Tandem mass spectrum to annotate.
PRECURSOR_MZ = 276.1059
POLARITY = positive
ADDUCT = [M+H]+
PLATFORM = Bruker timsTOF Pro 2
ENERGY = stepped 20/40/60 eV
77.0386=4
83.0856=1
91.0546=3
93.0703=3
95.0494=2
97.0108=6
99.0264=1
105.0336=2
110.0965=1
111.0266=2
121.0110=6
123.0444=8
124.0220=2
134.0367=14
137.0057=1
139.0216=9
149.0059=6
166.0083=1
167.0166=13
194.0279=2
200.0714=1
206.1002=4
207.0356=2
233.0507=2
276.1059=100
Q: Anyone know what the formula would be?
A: C15H17NO2S
Q: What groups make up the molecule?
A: phenol; benzene ring; thiazole
Q: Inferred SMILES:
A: Oc1ccc(-c2csc(C3CCCCC3)n2)c(O)c1
